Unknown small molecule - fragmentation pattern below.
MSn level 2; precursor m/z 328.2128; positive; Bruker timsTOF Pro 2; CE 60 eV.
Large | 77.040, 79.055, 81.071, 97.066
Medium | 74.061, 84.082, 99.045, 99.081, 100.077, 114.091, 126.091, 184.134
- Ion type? [M+H]+
- Predicted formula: C17H29NO5
- Candidate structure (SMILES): CC(OCC1CCCCO1)C(=O)N1CCOC2(CCCOC2)C1
- Assigned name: 1-{1,8-dioxa-4-azaspiro[5.5]undecan-4-yl}-2-[(oxan-2-yl)methoxy]propan-1-one
